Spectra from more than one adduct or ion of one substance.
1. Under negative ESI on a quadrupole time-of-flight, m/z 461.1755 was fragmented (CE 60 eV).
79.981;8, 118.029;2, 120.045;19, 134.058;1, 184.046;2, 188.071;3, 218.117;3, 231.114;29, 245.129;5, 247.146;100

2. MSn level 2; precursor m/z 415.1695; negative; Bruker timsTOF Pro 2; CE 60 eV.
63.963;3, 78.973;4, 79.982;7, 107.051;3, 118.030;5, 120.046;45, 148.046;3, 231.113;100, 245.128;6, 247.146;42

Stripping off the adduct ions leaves 416.1773 from 461.1755 as [M+HCOO]-; 416.1768 from 415.1695 as [M-H]-.
FORMULA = C22H28N2O4S
FRAGMENTS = from the [M+HCOO]- precursor, 247.146 C14H19N2O2-, 245.129 C14H17N2O2-, 231.114 C13H15N2O2-, 120.045 C7H6NO-, 79.981 H2NO2S-
SMILES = COc1ccc(CNC(=O)C2CCN(S(=O)(=O)Cc3ccccc3C)CC2)cc1
